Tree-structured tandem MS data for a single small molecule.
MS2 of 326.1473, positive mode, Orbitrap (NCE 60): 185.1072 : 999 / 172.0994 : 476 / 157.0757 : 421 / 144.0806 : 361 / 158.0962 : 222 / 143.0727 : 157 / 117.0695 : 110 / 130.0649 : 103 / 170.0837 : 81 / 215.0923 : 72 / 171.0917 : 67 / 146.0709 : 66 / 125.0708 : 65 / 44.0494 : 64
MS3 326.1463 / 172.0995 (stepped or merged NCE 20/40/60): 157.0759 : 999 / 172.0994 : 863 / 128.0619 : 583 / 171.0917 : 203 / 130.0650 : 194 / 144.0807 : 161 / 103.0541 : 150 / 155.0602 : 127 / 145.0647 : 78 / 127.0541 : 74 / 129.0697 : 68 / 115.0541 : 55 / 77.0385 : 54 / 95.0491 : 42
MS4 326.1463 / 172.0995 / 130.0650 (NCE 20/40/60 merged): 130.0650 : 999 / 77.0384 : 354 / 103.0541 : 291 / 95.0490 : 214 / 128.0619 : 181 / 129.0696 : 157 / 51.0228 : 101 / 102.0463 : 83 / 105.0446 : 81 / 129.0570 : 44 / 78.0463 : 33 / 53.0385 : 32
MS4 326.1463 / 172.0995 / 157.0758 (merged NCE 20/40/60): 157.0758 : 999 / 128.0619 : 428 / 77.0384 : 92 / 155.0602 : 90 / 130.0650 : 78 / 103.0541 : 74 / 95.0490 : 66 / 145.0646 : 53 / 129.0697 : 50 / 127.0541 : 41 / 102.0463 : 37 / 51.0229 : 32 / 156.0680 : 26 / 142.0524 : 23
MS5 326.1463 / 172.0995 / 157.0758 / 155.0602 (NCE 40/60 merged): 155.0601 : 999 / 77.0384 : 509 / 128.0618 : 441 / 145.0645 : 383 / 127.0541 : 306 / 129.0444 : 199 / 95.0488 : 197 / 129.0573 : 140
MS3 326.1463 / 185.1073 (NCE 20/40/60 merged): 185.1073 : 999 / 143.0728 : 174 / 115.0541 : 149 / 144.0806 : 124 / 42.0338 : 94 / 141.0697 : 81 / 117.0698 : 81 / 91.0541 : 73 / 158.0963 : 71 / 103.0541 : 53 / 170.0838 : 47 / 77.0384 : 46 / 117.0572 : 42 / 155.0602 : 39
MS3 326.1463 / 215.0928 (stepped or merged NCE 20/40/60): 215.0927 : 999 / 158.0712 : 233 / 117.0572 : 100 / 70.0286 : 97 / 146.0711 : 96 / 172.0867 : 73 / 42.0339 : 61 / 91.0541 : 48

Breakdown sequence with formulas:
C16H19F3N3O+, minus C5H7F3NO gives C11H12N2+, minus C2H4N gives C9H8N+
C16H19F3N3O+, minus C5H7F3NO gives C11H12N2+, minus CH3 gives C10H9N2+, minus H2 gives C10H7N2+
C16H19F3N3O+, minus C4H6F3NO gives C12H13N2+
C16H19F3N3O+, minus C5H7N2O gives C11H12F3N+
Question: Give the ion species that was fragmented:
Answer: [M+H]+
Question: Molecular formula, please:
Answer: C16H18F3N3O
Question: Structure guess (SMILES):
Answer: c1(CCNC(=O)CCC(F)(F)F)ccc(-c2ccnn2C)cc1
